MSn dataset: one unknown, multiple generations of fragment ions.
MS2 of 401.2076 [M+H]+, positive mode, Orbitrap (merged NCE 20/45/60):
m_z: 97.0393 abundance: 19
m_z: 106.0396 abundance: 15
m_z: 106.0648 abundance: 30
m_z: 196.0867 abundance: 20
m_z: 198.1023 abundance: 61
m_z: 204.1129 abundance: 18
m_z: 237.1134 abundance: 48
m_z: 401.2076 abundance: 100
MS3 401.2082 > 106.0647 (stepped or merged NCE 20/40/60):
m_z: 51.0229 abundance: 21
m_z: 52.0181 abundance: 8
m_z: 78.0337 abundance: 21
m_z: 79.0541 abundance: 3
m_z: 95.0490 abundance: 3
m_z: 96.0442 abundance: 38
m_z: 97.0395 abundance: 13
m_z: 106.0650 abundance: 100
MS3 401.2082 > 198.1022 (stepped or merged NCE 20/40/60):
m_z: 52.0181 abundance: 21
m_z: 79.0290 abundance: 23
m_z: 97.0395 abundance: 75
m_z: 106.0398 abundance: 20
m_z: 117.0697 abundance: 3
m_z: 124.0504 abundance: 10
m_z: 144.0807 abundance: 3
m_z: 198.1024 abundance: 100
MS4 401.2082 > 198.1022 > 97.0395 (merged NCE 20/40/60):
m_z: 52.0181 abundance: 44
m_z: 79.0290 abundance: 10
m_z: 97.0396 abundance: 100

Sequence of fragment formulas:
C23H25N6O+ -(C16H17N5O)-> C7H8N+
1. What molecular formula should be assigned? C23H24N6O
2. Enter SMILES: Cc1ccc(-c2nc3cnccn3c2NCCC(=O)NC(C)c2ccccn2)cc1
